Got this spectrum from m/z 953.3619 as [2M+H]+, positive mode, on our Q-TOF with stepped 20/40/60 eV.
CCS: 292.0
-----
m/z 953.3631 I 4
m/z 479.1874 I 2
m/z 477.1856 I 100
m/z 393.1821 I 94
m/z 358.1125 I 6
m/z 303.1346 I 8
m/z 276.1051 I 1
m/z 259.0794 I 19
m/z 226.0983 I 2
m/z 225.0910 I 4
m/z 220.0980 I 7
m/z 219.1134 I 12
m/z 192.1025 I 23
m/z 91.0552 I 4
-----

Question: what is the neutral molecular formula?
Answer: C27H28N2O4S
Question: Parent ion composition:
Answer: C54H57N4O8S2+
Question: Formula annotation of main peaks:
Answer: 393.1821 C23H25N2O4+; 259.0794 C15H15O2S+; 192.1025 C11H14NO2+
Question: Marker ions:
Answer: 91.0552 = benzyl/tropylium
Question: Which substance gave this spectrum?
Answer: 1-benzyl-4-[6,7-dimethoxy-1-(thiophen-2-yl)-1,2,3,4-tetrahydroisoquinoline-2-carbonyl]pyrrolidin-2-one
Question: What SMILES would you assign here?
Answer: COc1cc2c(cc1OC)C(c1cccs1)N(C(=O)C1CC(=O)N(Cc3ccccc3)C1)CC2
